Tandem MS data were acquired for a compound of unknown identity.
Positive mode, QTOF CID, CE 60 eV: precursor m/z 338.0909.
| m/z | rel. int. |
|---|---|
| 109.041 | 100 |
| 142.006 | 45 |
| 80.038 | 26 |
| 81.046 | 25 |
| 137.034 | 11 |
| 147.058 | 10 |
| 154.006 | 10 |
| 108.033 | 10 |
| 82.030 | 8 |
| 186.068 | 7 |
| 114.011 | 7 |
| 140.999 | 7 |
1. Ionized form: [M+H]+
2. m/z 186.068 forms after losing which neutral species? C6H4N2O3
3. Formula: C15H16ClN3O4
4. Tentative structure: CCCOc1ccc(NC(=O)c2cc(C(=O)O)nn2C)cc1Cl
